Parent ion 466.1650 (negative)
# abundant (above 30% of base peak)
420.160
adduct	[M+HCOO]-
candidate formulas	C20H27N3O5S (-0.8 ppm), C18H21F2N7O3 (-1.4 ppm), C17H29Cl2F4N3 (-1.6 ppm), C21H28NO6P (+3.3 ppm), C17H25F6NO4 (-4.7 ppm); 75 CHNOPSFCl formulas within 5 ppm
formula	C20H27N3O5S
fragments	420.160 C20H26N3O5S-
groups	amide; lactam; sulfonamide; benzene ring; piperidine; pyrrolidine
smiles	CCC1Oc2ccc(S(=O)(=O)N3CCC(C(=O)N4CCCC4)CC3)cc2NC1=O
name	2-ETHYL-6-{[4-(PYRROLIDINE-1-CARBONYL)PIPERIDIN-1-YL]SULFONYL}-3,4-DIHYDRO-2H-1,4-BENZOXAZIN-3-ONE
instrument	Orbitrap ID-X
collision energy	NCE 20%
